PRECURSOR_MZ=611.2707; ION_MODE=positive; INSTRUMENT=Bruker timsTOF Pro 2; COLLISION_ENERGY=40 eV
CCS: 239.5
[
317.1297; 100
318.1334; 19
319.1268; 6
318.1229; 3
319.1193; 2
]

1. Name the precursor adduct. [2M+Na]+
2. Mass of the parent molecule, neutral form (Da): 294.1402
3. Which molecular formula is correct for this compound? C15H22N2O2S
4. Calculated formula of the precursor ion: C30H44N4NaO4S2+
